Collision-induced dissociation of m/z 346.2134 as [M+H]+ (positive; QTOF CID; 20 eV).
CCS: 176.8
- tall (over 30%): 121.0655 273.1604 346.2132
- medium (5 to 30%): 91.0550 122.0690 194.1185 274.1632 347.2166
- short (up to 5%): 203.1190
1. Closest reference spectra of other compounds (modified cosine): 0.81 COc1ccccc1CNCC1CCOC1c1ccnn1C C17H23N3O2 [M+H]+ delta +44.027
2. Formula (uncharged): C19H27N3O3
3. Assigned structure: COc1ccccc1CN(CCO)CC1CCOC1c1ccnn1C
4. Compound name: 2-{[(2-methoxyphenyl)methyl]({[(2R,3S)-2-(1-methyl-1H-pyrazol-5-yl)oxolan-3-yl]methyl})amino}ethan-1-ol
